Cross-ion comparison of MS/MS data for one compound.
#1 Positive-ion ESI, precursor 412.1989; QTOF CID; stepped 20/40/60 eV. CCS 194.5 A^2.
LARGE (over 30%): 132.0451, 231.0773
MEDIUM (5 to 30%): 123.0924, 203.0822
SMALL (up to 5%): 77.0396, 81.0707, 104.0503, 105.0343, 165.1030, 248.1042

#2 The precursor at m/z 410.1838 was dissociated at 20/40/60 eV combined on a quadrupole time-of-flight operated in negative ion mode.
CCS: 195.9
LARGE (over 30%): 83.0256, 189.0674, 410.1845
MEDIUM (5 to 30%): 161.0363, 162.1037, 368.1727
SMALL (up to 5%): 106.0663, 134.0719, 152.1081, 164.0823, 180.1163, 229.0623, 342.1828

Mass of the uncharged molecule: 411.1916 from 412.1989 as [M+H]+; 411.1911 from 410.1838 as [M-H]-.
So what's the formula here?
C21H25N5O4
MS2 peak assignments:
from the [M+H]+ precursor, 231.0773 C12H11N2O3+; 203.0822 C11H11N2O2+; 132.0451 C8H6NO+; 123.0924 C7H11N2+
Best-matching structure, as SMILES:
CCn1c(=O)c2ccccc2n(CC(=O)NC2(c3noc(C)n3)CCCCC2)c1=O
